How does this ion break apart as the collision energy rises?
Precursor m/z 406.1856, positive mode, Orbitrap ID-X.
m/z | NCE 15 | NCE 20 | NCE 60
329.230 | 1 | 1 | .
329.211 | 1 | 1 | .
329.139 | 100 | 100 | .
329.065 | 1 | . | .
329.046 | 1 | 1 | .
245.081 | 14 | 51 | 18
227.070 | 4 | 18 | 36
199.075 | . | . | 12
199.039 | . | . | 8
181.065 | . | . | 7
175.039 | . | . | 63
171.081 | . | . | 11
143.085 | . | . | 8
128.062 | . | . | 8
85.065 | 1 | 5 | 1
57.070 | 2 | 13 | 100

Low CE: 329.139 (C19H21O5+) most intense. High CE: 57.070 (C4H9+) most intense.
ADDUCT	[M+NH4]+
FORMULA	C21H24O7
NAME	Visnadine
SMILES	CCC(C)C(=O)OC1C(OC(C)=O)c2c(ccc3ccc(=O)oc23)OC1(C)C
